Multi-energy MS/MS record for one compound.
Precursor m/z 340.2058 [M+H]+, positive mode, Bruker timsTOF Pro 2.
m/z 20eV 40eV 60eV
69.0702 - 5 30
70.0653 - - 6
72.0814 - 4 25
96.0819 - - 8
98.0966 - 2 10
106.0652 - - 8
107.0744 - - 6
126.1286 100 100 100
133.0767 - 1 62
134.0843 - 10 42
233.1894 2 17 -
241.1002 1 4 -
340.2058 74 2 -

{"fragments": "134.0843 C8H10N2+; 133.0767 C8H9N2+; 126.1286 C8H16N+; 72.0814 C4H10N+; 69.0702 C5H9+", "formula": "C17H29N3O2S", "smiles": "CCCS(=O)(=O)Nc1cccc(NC2CCN(CC)C(C)C2)c1"}
